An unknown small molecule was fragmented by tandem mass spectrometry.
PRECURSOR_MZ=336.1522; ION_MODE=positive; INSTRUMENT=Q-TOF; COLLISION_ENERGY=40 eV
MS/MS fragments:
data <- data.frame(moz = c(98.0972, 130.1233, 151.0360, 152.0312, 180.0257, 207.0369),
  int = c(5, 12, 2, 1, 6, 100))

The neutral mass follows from [M+H]+ as 336.1522 - 1.0073 = 335.1449 Da.
Entry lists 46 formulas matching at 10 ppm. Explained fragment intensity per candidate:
C12H25N5O2S2 -0.1 ppm, 100%
C17H19F2N3O2 +1.2 ppm, 100%
C12H17N9O3 -1.5 ppm, 100%
C11H21N5O7 +2.5 ppm, 100%
On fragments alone C17H19F2N3O2 and C12H17N9O3 are a draw. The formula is C17H19F2N3O2 (+1.2 ppm, RDBE 9).
Working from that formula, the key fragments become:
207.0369 C10H5F2N2O+, loss of C7H15NO
130.1233 C7H16NO+, loss of C10H4F2N2O
98.0972 C6H12N+, loss of C11H8F2N2O2
Substructures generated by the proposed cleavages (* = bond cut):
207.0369 *C(=O)c1c[nH]nc1-c1c(F)cccc1F
130.1233 *N1CCC(C)(COC)C1
98.0972 *CC1(C)CCN(*)C1
Here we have 3-(2,6-difluorophenyl)-4-[3-(methoxymethyl)-3-methylpyrrolidine-1-carbonyl]-1H-pyrazole, C17H19F2N3O2, whose SMILES is COCC1(C)CCN(C(=O)c2c[nH]nc2-c2c(F)cccc2F)C1.
